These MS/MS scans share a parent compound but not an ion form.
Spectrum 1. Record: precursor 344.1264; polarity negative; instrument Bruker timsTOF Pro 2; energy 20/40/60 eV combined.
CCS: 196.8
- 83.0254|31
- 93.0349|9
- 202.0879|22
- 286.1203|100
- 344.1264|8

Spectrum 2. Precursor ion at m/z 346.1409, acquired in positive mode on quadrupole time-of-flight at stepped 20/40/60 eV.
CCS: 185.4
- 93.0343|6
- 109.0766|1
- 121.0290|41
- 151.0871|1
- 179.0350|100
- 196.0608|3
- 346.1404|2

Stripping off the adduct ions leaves 345.1337 from 344.1264 as [M-H]-, 345.1336 from 346.1409 as [M+H]+.
Q: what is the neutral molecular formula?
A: C17H19N3O5
Q: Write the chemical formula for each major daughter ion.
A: from the [M+H]+ precursor, 196.0608 C9H10NO4+, 179.0350 C9H7O4+, 121.0290 C7H5O2+, 93.0343 C6H5O+
Q: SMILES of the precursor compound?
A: Cc1nc(C2(NC(=O)c3ccc(OCC(=O)O)cc3)CCCC2)no1
